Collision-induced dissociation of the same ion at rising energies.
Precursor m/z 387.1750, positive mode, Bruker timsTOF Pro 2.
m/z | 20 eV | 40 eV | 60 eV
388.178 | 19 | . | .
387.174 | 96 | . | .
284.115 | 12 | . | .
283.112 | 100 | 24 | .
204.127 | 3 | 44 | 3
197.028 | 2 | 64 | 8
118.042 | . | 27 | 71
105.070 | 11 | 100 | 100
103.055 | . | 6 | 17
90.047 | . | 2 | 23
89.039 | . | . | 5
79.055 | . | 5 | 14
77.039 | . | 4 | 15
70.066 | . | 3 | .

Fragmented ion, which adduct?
[M+H]+
Exercise: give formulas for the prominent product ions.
204.127 C12H16N2O+; 197.028 C9H9O3S+; 118.042 C8H6O+; 105.070 C8H9+; 103.055 C8H7+; 90.047 C7H6+; 79.055 C6H7+; 77.039 C6H5+
Give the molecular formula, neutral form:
C21H26N2O3S
Structure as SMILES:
CC(c1ccccc1)N1CCC(NC(=O)c2ccc(CS(C)(=O)=O)cc2)C1
